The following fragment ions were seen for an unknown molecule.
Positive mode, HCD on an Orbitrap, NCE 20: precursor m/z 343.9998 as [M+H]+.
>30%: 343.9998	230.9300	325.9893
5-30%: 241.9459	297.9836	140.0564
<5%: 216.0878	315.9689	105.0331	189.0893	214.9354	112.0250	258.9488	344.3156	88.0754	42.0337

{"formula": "C10H10IN5O", "name": "N-(2-ethyl-2H-tetrazol-5-yl)-2-iodobenzamide", "smiles": "CCn1nnc(NC(=O)c2ccccc2I)n1"}
